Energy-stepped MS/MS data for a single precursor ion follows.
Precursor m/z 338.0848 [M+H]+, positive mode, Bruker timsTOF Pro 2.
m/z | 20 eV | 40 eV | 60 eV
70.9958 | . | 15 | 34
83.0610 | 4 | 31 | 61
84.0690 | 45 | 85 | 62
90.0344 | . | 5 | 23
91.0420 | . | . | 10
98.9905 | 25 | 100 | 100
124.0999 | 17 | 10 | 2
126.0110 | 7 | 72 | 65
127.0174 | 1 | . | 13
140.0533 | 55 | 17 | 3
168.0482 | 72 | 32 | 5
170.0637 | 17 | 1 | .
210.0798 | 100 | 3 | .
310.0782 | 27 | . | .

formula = C14H16ClN5OS
smiles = Cc1nnsc1C(=O)N1CCN(Cc2ccc(Cl)cn2)CC1
